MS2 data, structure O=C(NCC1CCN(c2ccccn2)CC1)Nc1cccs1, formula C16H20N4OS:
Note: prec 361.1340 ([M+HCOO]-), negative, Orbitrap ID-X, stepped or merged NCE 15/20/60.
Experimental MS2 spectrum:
LARGE (>30%):
315.128
MEDIUM (5-30%):
44.998,98.007
